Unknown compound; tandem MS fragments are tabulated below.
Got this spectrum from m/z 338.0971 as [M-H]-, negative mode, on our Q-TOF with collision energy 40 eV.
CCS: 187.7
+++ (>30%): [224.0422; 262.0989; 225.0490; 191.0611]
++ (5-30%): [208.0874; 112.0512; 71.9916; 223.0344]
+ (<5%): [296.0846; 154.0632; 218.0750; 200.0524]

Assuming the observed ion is [M-H]-, M is 338.0971 + 1.0073 = 339.1044 Da.
71 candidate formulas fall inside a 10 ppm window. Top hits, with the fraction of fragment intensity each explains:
C9H19FN7O2PS +0.3 ppm, 100%
C18H17N3O2S +0.7 ppm, 100%
C10H21N5O4S2 +2.6 ppm, 100%
C16H22NO3PS -4.2 ppm, 100%
The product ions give C18H17N3O2S and C10H21N5O4S2 the same support; formula: C18H17N3O2S (+0.7 ppm, RDBE 12).
Peak-by-peak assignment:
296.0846 C16H14N3OS-, loss of ketene (C2H2O)
225.0490 C13H9N2S-, loss of C5H7NO2
224.0422 C13H8N2S-, loss of C5H8NO2
223.0344 C13H7N2S-, loss of C5H9NO2
Interpreted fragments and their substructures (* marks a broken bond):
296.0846 *NC(C)C(=O)Nc1nc(-c2cccc3ccccc23)cs1
225.0490 *Nc1nc(-c2cccc3ccccc23)cs1
224.0422 *Nc1nc(-c2cccc3ccccc23)cs1
223.0344 *Nc1nc(-c2cccc3ccccc23)cs1
So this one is 2-acetamido-N-[4-(naphthalen-1-yl)-1,3-thiazol-2-yl]propanamide, C18H17N3O2S, with SMILES C(=O)(Nc1nc(-c2cccc3ccccc23)cs1)C(C)NC(C)=O.
